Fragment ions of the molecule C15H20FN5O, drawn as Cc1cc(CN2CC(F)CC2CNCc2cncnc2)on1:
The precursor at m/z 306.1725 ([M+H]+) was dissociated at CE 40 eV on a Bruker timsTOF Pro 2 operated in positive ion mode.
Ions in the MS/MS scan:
> 30 %: 96.0447, 114.0718, 197.1093
5–30 %: 68.0496, 94.0656, 102.0718, 108.0807, 128.0876
≤ 5 %: 106.0656, 118.0650, 126.0717, 149.1078, 156.0822, 167.1005, 169.1138
Collision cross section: 169.0
